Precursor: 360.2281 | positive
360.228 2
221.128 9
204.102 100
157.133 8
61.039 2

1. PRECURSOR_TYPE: [M+H]+
2. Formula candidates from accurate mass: C20H29N3O3 (-0.2 ppm), C12H31ClFN7O2 (-1.0 ppm), C14H30N7O2P (+2.7 ppm), C17H30FN3O4 (-3.4 ppm), C13H26FN9O2 (+4.1 ppm); 16 CHNOPSFCl formulas within 5 ppm
3. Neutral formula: C20H29N3O3
4. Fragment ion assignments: 221.128 C12H17N2O2+; 204.102 C12H14NO2+; 157.133 C8H17N2O+
5. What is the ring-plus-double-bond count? 8
6. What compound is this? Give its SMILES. C(C)Oc1ccc(N2CC(NC(=O)NC3CCCCC3C)CC2=O)cc1
7. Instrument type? Orbitrap ID-X
8. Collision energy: NCE 30%
